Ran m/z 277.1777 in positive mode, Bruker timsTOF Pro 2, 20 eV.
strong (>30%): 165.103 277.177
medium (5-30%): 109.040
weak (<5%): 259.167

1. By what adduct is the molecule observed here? [M+H]+
2. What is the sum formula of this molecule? C13H20N6O
3. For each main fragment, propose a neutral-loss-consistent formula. 165.103 C9H13N2O+, 109.040 C5H5N2O+
4. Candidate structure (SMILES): Cc1nc(NC(=O)c2cnn(CC(C)C)c2C)n(C)n1
5. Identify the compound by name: N-(1,3-dimethyl-1H-1,2,4-triazol-5-yl)-5-methyl-1-(2-methylpropyl)-1H-pyrazole-4-carboxamide
